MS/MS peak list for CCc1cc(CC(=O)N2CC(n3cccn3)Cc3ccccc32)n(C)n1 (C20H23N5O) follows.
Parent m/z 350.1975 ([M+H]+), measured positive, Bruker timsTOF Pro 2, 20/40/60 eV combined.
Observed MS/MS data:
peaks <- data.frame(mz = c(95.061, 108.069, 123.093, 132.082, 151.088, 200.119, 350.199),
  intensity = c(2.4, 4.7, 17.7, 8.6, 100.0, 12.1, 6.5))
